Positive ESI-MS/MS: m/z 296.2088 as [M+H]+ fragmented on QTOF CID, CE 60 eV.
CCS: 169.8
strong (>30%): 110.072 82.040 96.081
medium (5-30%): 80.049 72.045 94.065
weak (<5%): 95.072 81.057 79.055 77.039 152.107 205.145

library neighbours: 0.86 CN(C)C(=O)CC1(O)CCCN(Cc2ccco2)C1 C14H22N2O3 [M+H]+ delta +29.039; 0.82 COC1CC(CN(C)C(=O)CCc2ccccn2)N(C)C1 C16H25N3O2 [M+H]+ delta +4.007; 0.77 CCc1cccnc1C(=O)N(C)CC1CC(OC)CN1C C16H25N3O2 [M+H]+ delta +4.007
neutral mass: 295.2008
candidate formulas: C14H25N5O2 (+2.4 ppm), C12H30N3O3P (-3.2 ppm), C13H30ClN3O2 (-3.8 ppm), C11H29N5O2S (-9.1 ppm); 8 CHNOPSFCl formulas within 10 ppm
formula: C14H25N5O2
smiles: CCn1ncc(CN2CCCC(O)(CC(=O)N(C)C)C2)n1
